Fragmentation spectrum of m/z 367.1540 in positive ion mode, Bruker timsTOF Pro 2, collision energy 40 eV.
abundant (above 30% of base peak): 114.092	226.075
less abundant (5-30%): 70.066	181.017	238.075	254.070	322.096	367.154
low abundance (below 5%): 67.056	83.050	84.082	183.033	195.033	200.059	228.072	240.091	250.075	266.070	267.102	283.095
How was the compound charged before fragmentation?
[M+H]+
Determine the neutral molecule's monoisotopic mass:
366.1459
Give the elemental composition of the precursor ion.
C17H24ClN4O3+
Deduce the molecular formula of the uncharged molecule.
C17H23ClN4O3
Which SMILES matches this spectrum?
CN(C)C(=O)c1cnc(NC2CCN(C3CCOCC3)C2=O)c(Cl)c1
